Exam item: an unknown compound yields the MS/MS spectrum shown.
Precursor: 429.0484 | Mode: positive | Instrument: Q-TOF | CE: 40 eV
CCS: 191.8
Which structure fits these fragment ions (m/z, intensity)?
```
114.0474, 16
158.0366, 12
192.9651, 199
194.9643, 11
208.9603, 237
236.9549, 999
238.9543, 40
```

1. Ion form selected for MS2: [M+H]+
2. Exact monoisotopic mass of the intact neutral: 428.0405
3. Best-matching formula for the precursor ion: C17H22BrN2O4S+
4. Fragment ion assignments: 236.9549 C10H6BrO2+, 208.9603 C9H6BrO+, 192.9651 C9H6Br+
5. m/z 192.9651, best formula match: C9H6Br+
6. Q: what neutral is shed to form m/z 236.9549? C7H16N2O2S
7. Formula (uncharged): C17H21BrN2O4S
8. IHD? 8
9. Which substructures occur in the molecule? amide; sulfonamide; benzene ring; piperidine; aryl bromide
10. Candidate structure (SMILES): c1c(Br)ccc2c1C=C(C(=O)NC1CCN(S(=O)(=O)CC)CC1)CO2
